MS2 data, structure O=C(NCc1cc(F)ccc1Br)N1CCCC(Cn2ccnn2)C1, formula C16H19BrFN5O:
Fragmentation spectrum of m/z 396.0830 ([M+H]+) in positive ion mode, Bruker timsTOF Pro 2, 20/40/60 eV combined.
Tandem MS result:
396.0836 = 39 "C16H20BrFN5O+"
368.0766 = 5
327.0506 = 68 "C14H17BrFN2O+"
193.1088 = 100 "C9H13N4O+"
186.9554 = 12 "C7H5BrF+"
167.1292 = 41 "C8H15N4+"
139.1229 = 3 "C8H15N2+"
111.0554 = 5 "C5H7N2O+"
108.0370 = 2 "C7H5F+"
98.0968 = 46 "C6H12N+"
96.0809 = 6 "C6H10N+"
82.0401 = 3 "C3H4N3+"
81.0705 = 10 "C6H9+"
79.0545 = 5 "C6H7+"
70.0653 = 2 "C4H8N+"
70.0402 = 3 "C2H4N3+"
69.0702 = 2 "C5H9+"
CCS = 178.7
